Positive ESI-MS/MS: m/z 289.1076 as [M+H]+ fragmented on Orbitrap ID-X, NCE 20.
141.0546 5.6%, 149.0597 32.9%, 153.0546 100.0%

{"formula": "C16H16O5", "class": "Linear 1,3-diarylpropanoids", "np_class": "Shikimates and Phenylpropanoids; Flavonoids", "groups": "ketone, phenol, methoxy, benzene ring", "name": "Loureirin D", "smiles": "c1cc(C(=O)CCc2c(O)cc(O)cc2OC)ccc1O"}
